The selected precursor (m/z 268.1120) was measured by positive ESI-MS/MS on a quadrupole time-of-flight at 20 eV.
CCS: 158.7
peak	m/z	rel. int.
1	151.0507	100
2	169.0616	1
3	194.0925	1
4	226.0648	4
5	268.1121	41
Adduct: [M+H]+
Candidate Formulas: C9H18FN3O3S (-2.1 ppm), C12H17N3O2S (+2.2 ppm), C11H19ClFNO3 (+3.6 ppm), C10H19FNO4P (+4.3 ppm); 19 CHNOPSFCl formulas within 10 ppm
Formula: C12H17N3O2S
Fragments: 226.0648 C9H12N3O2S+; 151.0507 C7H7N2O2+
Smiles: CC1CSCCN1C(=O)c1cc2n(n1)CCCO2
